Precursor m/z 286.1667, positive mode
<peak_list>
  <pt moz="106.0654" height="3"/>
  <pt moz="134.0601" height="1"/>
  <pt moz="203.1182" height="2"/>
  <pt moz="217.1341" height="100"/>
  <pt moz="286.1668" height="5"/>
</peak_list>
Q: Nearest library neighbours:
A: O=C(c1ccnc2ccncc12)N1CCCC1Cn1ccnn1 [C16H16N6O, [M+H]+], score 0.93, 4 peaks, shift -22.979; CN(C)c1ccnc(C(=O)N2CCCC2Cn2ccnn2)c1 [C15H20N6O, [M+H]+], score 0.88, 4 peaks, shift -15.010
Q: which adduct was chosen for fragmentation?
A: [M+H]+
Q: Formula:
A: C15H19N5O
Q: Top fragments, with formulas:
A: 217.1341 C13H17N2O+
Q: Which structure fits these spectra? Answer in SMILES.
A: n1ccc(CC)cc1C(=O)N1CCCC1Cn1ccnn1
Q: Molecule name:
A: 4-ethyl-2-[(2S)-2-[(1H-1,2,3-triazol-1-yl)methyl]pyrrolidine-1-carbonyl]pyridine
Q: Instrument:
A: Bruker timsTOF Pro 2
Q: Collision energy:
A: 20 eV
Q: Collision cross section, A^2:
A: 162.7
